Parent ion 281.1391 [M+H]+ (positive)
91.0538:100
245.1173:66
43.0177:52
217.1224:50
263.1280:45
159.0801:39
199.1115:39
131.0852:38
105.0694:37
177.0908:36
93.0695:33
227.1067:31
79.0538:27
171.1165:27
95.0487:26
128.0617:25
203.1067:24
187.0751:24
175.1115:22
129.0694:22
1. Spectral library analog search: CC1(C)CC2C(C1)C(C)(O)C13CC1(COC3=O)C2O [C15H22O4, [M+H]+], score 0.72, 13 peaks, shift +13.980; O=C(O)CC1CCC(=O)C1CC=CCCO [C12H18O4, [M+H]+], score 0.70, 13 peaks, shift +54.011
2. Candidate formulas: C16H24S2 (-0.4 ppm), C8H17F5N4O (-1.5 ppm), C11H16F4N4 (+2.5 ppm), C15H20O5 (+2.7 ppm), C13H22F2O2S (+3.4 ppm); 11 CHNOPSFCl formulas within 5 ppm
3. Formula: C15H20O5
4. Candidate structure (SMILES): C=C1C(=O)OC2OC3(C)CCC4C(C)CCC1C24OO3
5. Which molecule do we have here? Artemisitene
6. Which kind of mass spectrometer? Orbitrap ID-X
7. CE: merged NCE 15/20/60
